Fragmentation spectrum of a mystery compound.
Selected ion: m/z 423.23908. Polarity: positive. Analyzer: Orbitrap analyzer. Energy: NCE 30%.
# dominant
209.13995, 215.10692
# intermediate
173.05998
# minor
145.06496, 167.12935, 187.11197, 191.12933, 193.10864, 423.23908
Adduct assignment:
[M+H]+
What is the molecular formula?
C24H30N4O3
Structure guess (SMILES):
CC(=O)Nc1cn[nH]c1C1CCCN(C(=O)Cc2coc3cc(C)c(C(C)C)cc23)C1
